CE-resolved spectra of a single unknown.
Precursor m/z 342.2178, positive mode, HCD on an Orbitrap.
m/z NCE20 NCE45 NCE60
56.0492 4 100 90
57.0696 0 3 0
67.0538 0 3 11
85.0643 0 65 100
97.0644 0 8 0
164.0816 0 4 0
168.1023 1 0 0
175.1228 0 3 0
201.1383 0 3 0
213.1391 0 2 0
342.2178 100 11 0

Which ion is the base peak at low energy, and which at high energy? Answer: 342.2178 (C20H28N3O2+) and 85.0643 (C5H9O+), respectively.
ADDUCT: [M+H]+
FORMULA: C20H27N3O2
SMILES: CC(C)(C)c1nc2ccccc2n1C1CN(C(=O)C2CCCCO2)C1
NAME: 2-tert-butyl-1-[1-(oxane-2-carbonyl)azetidin-3-yl]-1H-1,3-benzodiazole
